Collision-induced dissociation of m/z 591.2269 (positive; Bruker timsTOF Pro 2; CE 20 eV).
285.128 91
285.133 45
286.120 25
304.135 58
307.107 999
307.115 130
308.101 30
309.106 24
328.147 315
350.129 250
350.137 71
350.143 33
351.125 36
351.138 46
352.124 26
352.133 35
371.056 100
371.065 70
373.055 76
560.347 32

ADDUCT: [2M+Na]+
NEUTRAL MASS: 284.1195
FORMULA: C13H20N2O3S
